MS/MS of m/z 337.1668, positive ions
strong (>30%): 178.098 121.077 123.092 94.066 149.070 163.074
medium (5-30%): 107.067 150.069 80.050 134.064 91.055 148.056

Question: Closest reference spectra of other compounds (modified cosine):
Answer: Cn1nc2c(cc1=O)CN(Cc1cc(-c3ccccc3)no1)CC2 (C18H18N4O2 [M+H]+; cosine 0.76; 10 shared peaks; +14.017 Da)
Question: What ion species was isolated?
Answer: [M+H]+
Question: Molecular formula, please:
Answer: C19H20N4O2
Question: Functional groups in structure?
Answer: tertiary amine; benzene ring
Question: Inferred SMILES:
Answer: Cc1ccc(-c2cc(CN3CCc4nn(C)c(=O)cc4C3)on2)cc1
Question: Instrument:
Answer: Bruker timsTOF Pro 2
Question: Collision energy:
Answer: 60 eV
Question: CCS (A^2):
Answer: 174.6
